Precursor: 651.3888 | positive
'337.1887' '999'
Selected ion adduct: [2M+Na]+. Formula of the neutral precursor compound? C19H26N2O2. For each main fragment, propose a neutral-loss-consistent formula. 337.1887 C19H26N2NaO2+. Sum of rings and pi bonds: 8. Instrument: Bruker timsTOF Pro 2. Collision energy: 20/40/60 eV combined. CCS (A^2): 258.1.
